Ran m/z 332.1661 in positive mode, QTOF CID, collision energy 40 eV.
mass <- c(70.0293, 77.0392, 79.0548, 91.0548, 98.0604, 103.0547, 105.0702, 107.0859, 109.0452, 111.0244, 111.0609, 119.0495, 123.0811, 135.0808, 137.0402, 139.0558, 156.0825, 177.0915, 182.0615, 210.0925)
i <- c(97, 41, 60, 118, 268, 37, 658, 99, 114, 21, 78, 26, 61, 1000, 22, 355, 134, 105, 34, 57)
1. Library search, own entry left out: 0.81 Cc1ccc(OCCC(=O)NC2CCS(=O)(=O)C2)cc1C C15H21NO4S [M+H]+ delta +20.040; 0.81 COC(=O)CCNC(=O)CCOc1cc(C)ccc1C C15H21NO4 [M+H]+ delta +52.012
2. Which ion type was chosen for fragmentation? [M+H]+
3. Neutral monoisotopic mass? 331.1584
4. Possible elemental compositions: C19H22FNO3 (+1.4 ppm), C14H23ClFN5O (+3.9 ppm), C12H27FNO6P (+8.5 ppm), C16H26FNO3S (-8.8 ppm); 40 CHNOPSFCl formulas within 10 ppm
5. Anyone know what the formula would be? C19H22FNO3
6. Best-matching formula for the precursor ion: C19H23FNO3+
7. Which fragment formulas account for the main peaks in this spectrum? 177.0915 C11H13O2+; 156.0825 C8H11FNO+; 139.0558 C8H8FO+; 135.0808 C9H11O+; 109.0452 C7H6F+; 105.0702 C8H9+; 98.0604 C5H8NO+; 91.0548 C7H7+
8. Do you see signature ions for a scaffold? 109.0452 = fluorobenzyl
9. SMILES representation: Cc1ccc(C)c(OCCC(=O)NCCOc2ccccc2F)c1
